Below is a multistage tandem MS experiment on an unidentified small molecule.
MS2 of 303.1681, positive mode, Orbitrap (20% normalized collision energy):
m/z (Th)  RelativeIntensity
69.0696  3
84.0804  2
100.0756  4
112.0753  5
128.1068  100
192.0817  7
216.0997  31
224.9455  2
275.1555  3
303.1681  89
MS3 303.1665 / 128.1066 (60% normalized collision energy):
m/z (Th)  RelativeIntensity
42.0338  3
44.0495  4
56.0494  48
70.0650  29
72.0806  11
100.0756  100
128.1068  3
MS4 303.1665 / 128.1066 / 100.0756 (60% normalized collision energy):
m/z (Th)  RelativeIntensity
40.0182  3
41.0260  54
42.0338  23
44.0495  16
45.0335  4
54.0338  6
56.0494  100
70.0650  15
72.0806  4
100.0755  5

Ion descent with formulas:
C15H22F3N2O+, minus C8H8F3N gives C7H14NO+, minus C2H4 gives C5H10NO+
Q: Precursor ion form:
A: [M+H]+
Q: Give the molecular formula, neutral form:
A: C15H21F3N2O
Q: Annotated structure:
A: C1CN(CCCNCc2ccccc2C(F)(F)F)CCO1
